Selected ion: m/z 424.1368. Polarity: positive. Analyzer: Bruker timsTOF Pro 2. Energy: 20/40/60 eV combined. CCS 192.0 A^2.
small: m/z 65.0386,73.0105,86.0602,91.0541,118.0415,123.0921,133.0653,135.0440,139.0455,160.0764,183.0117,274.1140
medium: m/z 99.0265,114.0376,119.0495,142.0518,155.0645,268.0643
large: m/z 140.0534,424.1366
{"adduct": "[M+H]+", "candidate_formulas": "C15H26Cl2F3N3O3 (-1.9 ppm), C19H25N3O4S2 (+2.1 ppm), C20H24ClFN3O2P (+3.9 ppm); 188 CHNOPSFCl formulas within 10 ppm", "formula": "C19H25N3O4S2", "fragments": "268.0643 C12H14NO4S+, 155.0645 C7H11N2S+, 140.0534 C7H10NS+, 119.0495 C8H7O+, 114.0376 C5H8NS+", "smiles": "Cc1nc(C)c(C(C)NC(=O)c2cc(S(=O)(=O)N3CCOCC3)ccc2C)s1"}
